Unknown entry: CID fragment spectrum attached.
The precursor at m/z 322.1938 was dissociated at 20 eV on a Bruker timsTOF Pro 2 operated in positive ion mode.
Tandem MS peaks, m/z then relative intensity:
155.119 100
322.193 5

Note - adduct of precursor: [M+H]+
Determine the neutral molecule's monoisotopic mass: 321.1853
Major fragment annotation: 155.119 C8H15N2O+
Which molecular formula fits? C17H24FN3O2
SMILES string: CN(Cc1ccccc1F)C(=O)C1(N2CCNCC2)CCOC1
